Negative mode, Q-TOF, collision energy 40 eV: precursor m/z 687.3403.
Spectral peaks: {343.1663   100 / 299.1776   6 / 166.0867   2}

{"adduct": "[2M-H]-", "formula": "C19H24N2O4", "precursor_ion": "C38H47N4O8-", "smiles": "O=C(O)c1cccc2c1CCN(C(=O)CN1CCCCCCC1=O)C2"}
